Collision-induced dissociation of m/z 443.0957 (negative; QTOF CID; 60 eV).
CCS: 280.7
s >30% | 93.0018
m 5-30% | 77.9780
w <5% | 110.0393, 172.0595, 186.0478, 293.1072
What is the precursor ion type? [M+Cl]-. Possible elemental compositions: C14H25F4N2O3PS (+0.8 ppm), C18H21FN4O4S (-1.1 ppm), C10H26ClN6O7P (-6.4 ppm), C19H30Cl2O3S (-7.3 ppm); 194 CHNOPSFCl formulas within 10 ppm. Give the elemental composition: C18H21FN4O4S. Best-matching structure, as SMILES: CN1C(=O)CC(CNC(=O)CS(C)(=O)=O)C1c1cnn(-c2ccc(F)cc2)c1.
